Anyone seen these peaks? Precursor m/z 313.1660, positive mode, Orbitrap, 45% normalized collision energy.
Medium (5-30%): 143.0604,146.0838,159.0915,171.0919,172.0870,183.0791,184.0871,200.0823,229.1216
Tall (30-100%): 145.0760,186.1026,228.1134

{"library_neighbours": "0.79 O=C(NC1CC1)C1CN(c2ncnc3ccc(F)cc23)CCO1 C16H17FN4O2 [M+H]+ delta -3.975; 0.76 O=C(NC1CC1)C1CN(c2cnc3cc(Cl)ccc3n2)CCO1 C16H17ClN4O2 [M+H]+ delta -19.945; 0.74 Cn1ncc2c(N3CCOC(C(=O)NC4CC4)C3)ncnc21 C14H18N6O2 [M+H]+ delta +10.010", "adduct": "[M+H]+", "formula": "C17H20N4O2", "precursor_ion": "C17H21N4O2+", "rdbe": "10", "smiles": "Cc1nc2ccccc2nc1N1CCOC(C(=O)NC2CC2)C1"}
